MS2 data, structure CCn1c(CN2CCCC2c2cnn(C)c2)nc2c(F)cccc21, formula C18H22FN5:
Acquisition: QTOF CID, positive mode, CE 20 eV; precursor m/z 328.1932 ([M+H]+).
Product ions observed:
m/z	Rel. Int. [%]
95.061	11
135.092	15
164.119	100
165.083	19
177.083	35
194.109	6
246.141	96
328.194	58
Collision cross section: 173.2
